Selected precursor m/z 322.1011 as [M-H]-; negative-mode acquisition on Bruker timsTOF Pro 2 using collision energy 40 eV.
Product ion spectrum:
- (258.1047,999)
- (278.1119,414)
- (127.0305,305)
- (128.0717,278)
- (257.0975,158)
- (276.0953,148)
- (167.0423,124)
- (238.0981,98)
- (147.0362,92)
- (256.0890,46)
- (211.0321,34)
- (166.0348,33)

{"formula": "C15H15F2N3O3", "smiles": "c1cc(C(=O)N2CCCCC2C(=O)O)cc2nc(C(F)F)[nH]c12"}
